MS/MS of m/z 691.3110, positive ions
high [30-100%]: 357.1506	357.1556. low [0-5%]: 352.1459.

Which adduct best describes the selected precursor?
[2M+Na]+
Monoisotopic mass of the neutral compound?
334.1617
What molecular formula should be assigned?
C14H21F3N4O2
How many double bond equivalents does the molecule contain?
5
Instrument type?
Bruker timsTOF Pro 2
Collision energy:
20 eV
CCS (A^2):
250.6
